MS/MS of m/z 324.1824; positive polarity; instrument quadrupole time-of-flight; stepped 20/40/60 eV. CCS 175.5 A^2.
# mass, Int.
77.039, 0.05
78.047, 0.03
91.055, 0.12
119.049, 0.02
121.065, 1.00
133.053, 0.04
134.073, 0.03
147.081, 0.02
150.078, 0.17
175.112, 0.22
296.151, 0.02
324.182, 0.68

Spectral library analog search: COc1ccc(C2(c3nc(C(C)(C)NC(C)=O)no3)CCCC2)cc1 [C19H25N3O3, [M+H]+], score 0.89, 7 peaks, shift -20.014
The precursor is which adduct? [M+H]+
Q: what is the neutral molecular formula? C18H21N5O
Annotate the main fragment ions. 175.112 C12H15O+; 150.078 C6H8N5+; 121.065 C8H9O+
Elucidated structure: COc1ccc(C2(CNc3ncnc4c3cnn4C)CCC2)cc1
